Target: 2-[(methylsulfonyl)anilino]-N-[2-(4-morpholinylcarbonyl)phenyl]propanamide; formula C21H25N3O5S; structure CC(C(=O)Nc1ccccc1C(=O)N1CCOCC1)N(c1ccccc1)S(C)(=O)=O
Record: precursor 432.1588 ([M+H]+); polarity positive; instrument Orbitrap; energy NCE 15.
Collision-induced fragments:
345.0898	999
88.0755	605
198.0582	365
266.1049	37
